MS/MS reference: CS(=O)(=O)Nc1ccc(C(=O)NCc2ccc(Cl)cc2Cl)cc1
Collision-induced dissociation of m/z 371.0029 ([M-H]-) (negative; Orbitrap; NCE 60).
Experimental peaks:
| m/e | RelativeIntensity | Annotation |
| ----- | ----- | ----- |
| 117.045 | 100 | C7H5N2- |
| 92.050 | 53 | C6H6N- |
| 76.970 | 19 | CHO2S- |
| 41.998 | 15 | CNO- |
| 134.048 | 13 | C7H6N2O- |
| 220.063 | 12 | C14H8N2O- |
| 116.038 | 7 | C7H4N2- |
| 91.042 | 6 | C6H5N- |
| 63.962 | 6 | O2S- |
| 170.028 | 5 | C7H8NO2S- |
| 255.032 | 4 | C14H8ClN2O- |
| 292.016 | 4 | C14H10Cl2N2O- |
| 195.023 | 4 |  |
| 169.020 | 4 |  |
| 155.004 | 4 |  |
| 293.025 | 3 | C14H11Cl2N2O- |
| 92.014 | 3 |  |
